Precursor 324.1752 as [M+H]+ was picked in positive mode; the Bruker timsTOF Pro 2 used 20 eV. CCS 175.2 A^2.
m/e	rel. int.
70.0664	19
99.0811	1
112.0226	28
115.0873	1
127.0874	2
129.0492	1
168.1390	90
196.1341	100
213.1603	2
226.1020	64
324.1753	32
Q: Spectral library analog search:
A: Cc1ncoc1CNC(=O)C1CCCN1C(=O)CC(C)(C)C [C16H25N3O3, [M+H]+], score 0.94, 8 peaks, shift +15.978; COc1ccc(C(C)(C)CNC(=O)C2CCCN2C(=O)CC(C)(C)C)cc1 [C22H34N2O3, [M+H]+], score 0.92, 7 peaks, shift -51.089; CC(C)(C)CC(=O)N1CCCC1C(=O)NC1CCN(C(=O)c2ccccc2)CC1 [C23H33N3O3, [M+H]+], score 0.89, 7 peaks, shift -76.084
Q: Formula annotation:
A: C16H25N3O2S
Q: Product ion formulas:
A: 226.1020 C10H16N3OS+, 196.1341 C11H18NO2+, 168.1390 C10H18NO+
Q: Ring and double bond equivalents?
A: 6
Q: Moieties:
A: amide, pyrrolidine, thiazole
Q: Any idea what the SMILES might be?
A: Cc1ncsc1CNC(=O)C1CCCN1C(=O)CC(C)(C)C
